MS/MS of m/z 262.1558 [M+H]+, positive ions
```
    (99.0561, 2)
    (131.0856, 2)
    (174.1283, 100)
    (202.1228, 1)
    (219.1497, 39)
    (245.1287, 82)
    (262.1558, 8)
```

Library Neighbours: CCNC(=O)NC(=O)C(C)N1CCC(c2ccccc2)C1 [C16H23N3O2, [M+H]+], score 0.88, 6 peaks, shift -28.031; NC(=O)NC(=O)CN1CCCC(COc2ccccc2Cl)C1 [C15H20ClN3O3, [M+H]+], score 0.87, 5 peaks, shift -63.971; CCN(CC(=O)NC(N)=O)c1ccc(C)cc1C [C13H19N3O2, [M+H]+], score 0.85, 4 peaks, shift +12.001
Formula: C14H19N3O2
Precursor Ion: C14H20N3O2+
Smiles: C(N)(=O)NC(=O)C(C)N1CCC(c2ccccc2)C1
Instrument: Bruker timsTOF Pro 2
Collision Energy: 20 eV
Ccs: 162.1
